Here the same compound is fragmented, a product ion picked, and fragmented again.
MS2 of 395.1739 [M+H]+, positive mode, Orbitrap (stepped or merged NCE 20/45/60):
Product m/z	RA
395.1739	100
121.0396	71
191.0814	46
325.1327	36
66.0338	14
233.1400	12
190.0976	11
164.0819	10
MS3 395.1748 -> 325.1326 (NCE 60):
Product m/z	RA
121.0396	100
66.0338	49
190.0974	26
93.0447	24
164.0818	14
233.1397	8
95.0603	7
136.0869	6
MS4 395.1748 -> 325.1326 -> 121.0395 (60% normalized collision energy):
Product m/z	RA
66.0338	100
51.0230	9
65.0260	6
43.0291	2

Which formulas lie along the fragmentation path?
C18H27N4O4S+ -(C4H6O)-> C14H21N4O3S+ -(C8H16N2O2S)-> C6H5N2O+
formula: C18H26N4O4S
smiles: CC(C)C(=O)Nc1cc(C(=O)N2CCN(C3CCS(=O)(=O)C3)CC2)ccn1
